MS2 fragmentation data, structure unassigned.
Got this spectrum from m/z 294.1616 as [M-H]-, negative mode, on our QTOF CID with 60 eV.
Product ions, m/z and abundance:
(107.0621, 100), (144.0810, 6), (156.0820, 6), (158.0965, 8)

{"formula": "C18H21N3O", "smiles": "Cc1cc(C)c2c(c1)CCN(C(=O)Nc1ccnc(C)c1)C2"}
